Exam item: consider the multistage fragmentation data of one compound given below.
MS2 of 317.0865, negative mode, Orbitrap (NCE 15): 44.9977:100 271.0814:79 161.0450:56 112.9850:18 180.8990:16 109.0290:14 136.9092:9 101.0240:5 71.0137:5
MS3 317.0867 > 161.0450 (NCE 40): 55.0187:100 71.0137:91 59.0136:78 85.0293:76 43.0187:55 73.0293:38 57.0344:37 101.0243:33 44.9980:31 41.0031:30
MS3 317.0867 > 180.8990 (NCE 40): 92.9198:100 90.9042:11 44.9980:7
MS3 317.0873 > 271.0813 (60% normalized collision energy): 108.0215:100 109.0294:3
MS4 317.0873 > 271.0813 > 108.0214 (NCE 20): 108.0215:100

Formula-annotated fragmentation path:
C13H17O9- -(C7H8O4)-> C6H9O5-
C13H17O9- -(CH2O2)-> C12H15O7- -(C6H11O5)-> C6H4O2-
1. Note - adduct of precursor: [M+HCOO]-
2. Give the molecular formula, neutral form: C12H16O7
3. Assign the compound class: Carbohydrates and carbohydrate conjugates
4. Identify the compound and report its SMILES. O(c1ccc(O)cc1)C1OC(CO)C(O)C(O)C1O
